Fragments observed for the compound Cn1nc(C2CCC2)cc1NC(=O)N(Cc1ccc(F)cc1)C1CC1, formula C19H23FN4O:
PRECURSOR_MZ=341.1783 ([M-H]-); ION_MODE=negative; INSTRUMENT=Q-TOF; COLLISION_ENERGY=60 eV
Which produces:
strong (>30%): 95.0294 [C6H4F-] 122.0717 [C6H8N3-] 134.0403 [C8H5FN-] 107.0480
medium (5-30%): 148.0527 [C7H6N3O-] 133.0282 [C6H3N3O-] 109.0445 [C7H6F-] 150.1027 [C8H12N3-] 162.1043 162.0726 [C10H9FN-] 150.0672 [C7H8N3O-]
weak (<5%): 132.0574
